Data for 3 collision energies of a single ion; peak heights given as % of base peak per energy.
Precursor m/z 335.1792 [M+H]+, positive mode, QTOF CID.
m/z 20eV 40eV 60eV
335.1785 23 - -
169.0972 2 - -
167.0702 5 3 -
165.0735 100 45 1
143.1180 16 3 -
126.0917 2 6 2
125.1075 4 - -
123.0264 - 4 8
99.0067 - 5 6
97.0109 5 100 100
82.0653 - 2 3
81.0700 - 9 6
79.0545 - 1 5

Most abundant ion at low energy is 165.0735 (C10H13S+); at high energy it is 97.0109 (C5H5S+).
1. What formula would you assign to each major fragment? 165.0735 C10H13S+, 143.1180 C7H15N2O+, 97.0109 C5H5S+
2. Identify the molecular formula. C18H26N2O2S
3. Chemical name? 2-{1-[1-(thiophen-2-yl)cyclohexanecarbonyl]piperidin-4-yl}acetamide
4. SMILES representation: NC(=O)CC1CCN(C(=O)C2(c3cccs3)CCCCC2)CC1
